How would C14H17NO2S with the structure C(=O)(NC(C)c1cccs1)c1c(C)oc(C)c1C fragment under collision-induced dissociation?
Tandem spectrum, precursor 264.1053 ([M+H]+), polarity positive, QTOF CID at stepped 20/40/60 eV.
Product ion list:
77.038 [12] [C6H5+]
111.027 [100] [C6H7S+]
111.081 [12] [C7H11O+]
137.060 [21] [C8H9O2+]
154.087 [16] [C8H12NO2+]
